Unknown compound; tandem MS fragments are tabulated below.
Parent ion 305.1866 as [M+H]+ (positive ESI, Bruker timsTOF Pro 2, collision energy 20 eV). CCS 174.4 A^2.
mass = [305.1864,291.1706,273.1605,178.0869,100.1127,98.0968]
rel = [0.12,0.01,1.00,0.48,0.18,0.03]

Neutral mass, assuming [M+H]+: 305.1866 - 1.0073 = 304.1793 Da.
The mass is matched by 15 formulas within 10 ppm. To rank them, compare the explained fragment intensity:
C10H24N8OS -0.2 ppm, 100%
C17H24N2O3 +2.1 ppm, 100%
C12H25ClN6O +4.9 ppm, 100%
C14H25FN2O4 -1.7 ppm, 72%
C11H25N6O2P +5.5 ppm, 72%
Fragment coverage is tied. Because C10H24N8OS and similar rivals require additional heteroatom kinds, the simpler C17H24N2O3 is chosen (+2.1 ppm; RDBE 7).
Explained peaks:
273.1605 C16H21N2O2+, loss of methanol (CH4O)
178.0869 C10H12NO2+, loss of C7H13NO
100.1127 C6H14N+, loss of C11H11NO3
Fragmentation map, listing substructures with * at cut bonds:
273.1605 *C(=O)c1ccc(C)c(NCC(=O)N2CCCC(C)C2)c1
178.0869 *CNc1cc(C(=O)OC)ccc1C
100.1127 *N1CCCC(C)C1
Spectrum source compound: COC(=O)c1ccc(C)c(NCC(=O)N2CCCC(C)C2)c1, C17H24N2O3.
